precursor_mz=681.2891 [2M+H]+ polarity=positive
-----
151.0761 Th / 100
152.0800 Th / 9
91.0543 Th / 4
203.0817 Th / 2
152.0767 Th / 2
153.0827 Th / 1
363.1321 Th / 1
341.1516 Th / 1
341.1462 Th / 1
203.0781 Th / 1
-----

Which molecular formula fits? C19H20N2O4. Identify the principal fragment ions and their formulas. 151.0761 C9H11O2+; 91.0543 C7H7+. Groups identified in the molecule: amide, methoxy, nitrile, benzene ring. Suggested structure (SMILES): COc1ccc(CN(C)C(=O)COc2ccccc2C#N)c(OC)c1. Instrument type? Bruker timsTOF Pro 2. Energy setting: 40 eV.
